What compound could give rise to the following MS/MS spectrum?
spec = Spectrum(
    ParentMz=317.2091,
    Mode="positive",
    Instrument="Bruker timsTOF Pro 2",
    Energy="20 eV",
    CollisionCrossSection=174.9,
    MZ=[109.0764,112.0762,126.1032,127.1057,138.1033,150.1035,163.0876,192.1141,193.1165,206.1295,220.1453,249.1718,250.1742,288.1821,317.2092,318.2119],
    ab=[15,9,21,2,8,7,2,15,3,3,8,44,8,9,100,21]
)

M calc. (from [M+H]+): 317.2091 - 1.0073 = 316.2018 Da
At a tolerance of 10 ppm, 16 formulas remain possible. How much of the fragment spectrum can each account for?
C13H25FN6O2 -1.5 ppm, 34%
C16H24N6O +2.1 ppm, 81%
C16H32N2S2 +3.6 ppm, 39%
Peak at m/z 126.1032: consistent with C6H12N3+ from C16H24N6O, impossible for C16H32N2S2.
Since C16H24N6O explains more fragment intensity than any rival, it was chosen (+2.1 ppm, RDBE 8).
Reading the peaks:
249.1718 C13H21N4O+, loss of C3H4N2
192.1141 C10H14N3O+, loss of C6H11N3
126.1032 C6H12N3+, loss of C10H13N3O
112.0762 C6H10NO+, loss of C10H15N5
109.0764 C6H9N2+, loss of C10H16N4O
Parts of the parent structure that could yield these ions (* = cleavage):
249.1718 *CCN(C)C(=O)C1CNCC1c1cnn(C)c1C
192.1141 *C(=O)C1CNCC1c1cnn(C)c1C
126.1032 *N(C)CCn1cccn1
109.0764 *C(*)c1cnn(C)c1C
Correct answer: Cc1c(C2CNCC2C(=O)N(C)CCn2cccn2)cnn1C with formula C16H24N6O
